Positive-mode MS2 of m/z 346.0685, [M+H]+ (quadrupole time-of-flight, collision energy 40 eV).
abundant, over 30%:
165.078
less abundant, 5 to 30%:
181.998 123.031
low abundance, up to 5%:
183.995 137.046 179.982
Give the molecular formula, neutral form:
C13H11ClF3N5O
Please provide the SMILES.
O=C(Nc1nnc2n1CCCC2)c1ncc(C(F)(F)F)cc1Cl
